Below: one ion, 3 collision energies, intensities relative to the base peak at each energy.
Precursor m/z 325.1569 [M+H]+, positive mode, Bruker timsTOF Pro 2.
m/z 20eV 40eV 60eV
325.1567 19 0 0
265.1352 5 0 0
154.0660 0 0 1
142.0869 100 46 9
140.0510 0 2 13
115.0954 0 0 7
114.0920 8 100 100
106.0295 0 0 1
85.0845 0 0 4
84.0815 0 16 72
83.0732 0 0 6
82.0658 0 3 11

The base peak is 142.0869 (C7H12NO2+) when the collision energy is low and 114.0920 (C6H12NO+) when it is high.
Which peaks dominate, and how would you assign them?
142.0869 C7H12NO2+; 140.0510 C7H7FNO+; 114.0920 C6H12NO+; 84.0815 C5H10N+; 82.0658 C5H8N+
Formula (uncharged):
C16H21FN2O4
Assigned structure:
C(CN1CCCC1C(=O)OC)C(=O)Nc1ccc(OC)c(F)c1
